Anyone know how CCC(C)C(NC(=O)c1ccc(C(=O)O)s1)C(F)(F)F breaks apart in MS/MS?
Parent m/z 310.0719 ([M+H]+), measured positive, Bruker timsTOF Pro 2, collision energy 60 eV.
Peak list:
79.0554/3
82.9961/22
85.0117/9
110.9909/100
154.9804/96
Collision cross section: 165.9
